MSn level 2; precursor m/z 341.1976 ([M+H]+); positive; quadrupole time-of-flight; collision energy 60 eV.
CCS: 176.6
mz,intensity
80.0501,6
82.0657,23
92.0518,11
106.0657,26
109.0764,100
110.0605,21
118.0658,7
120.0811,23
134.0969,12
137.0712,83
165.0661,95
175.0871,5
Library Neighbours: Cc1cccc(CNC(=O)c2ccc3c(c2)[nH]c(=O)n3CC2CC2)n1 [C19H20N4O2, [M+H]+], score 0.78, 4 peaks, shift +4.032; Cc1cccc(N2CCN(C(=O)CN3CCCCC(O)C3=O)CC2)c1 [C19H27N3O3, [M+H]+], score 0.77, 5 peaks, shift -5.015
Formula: C19H24N4O2
Groups: aniline nitrogen, urea, benzene ring, pyridine
Smiles: Cc1ccn(C)c(=O)c1NC(=O)N1CCCN(c2ccccc2)CC1
